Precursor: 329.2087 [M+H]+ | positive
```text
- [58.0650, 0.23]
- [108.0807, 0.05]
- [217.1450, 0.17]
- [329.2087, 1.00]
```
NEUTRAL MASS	328.2012
CANDIDATE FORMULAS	C17H24N6O (+0.8 ppm), C17H32N2S2 (+2.2 ppm), C16H28F4O2 (-3.4 ppm), C22H26F2 (+3.6 ppm); 13 CHNOPSFCl formulas within 5 ppm
FORMULA	C17H24N6O
FRAGMENTS	217.1450 C12H17N4+, 108.0807 C7H10N+, 58.0650 C3H8N+
SMILES	CC(C)c1noc(CN2CC3CN(c4ccc(C)nn4)CC3C2)n1
INSTRUMENT	Orbitrap ID-X
COLLISION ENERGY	NCE 20%
